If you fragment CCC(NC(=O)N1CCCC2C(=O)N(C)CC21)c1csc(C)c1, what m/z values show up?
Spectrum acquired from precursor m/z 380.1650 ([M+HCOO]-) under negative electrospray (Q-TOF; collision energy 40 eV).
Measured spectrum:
strong (>30%): 153.1035
medium (5-30%): 146.0611 151.0874 180.0496 218.0909
weak (<5%): 122.0215
CCS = 193.1
